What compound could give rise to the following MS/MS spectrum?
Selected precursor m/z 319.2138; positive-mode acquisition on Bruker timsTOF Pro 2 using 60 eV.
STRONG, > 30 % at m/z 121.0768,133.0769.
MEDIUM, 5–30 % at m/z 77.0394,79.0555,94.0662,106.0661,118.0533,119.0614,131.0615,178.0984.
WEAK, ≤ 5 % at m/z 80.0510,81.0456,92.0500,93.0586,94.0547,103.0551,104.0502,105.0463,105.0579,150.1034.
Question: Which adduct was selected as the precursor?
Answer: [M+H]+
Question: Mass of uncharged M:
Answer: 318.2056
Question: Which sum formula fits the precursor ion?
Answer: C17H27N4O2+
Question: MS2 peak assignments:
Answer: 178.0984 C9H12N3O+, 133.0769 C8H9N2+, 131.0615 C8H7N2+, 121.0768 C7H9N2+, 118.0533 C7H6N2+, 106.0661 C7H8N+, 79.0555 C6H7+, 77.0394 C6H5+
Question: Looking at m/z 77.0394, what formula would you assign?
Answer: C6H5+
Question: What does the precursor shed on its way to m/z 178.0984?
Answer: C8H15NO
Question: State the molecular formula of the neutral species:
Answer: C17H26N4O2
Question: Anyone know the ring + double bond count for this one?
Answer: 7
Question: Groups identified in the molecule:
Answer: amide, pyrazole
Question: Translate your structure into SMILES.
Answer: CC1CCC(C(=O)NC2CCCc3cn(CC(N)=O)nc32)CC1
